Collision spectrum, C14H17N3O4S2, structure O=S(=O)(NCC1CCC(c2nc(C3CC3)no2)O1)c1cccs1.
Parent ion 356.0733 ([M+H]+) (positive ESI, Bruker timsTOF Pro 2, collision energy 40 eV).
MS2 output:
mz=146.9574 rel=100 assignment=C4H3O2S2+
mz=98.9902 rel=13
mz=201.9995 rel=7 assignment=C7H8NO2S2+
mz=163.9840 rel=6 assignment=C4H6NO2S2+
mz=83.0493 rel=6 assignment=C5H7O+
mz=82.0653 rel=5 assignment=C5H8N+
mz=138.0381 rel=3
mz=130.9623 rel=3 assignment=C4H3OS2+
